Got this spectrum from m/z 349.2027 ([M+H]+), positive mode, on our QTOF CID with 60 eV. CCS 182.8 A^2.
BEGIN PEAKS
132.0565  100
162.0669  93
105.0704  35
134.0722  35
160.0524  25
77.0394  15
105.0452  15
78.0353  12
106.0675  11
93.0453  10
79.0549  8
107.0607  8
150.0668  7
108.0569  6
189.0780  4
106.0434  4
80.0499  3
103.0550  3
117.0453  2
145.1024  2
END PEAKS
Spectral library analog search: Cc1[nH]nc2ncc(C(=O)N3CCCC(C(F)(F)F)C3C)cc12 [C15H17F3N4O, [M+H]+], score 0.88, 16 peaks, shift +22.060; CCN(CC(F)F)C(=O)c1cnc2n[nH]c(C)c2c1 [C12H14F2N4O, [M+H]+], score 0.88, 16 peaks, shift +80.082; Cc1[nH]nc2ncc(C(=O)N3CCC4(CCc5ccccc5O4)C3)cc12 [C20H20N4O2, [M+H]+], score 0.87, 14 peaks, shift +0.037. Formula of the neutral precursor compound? C21H24N4O. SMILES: Cc1ccc(CC2CCCN(C(=O)c3cnc4n[nH]c(C)c4c3)C2)cc1.
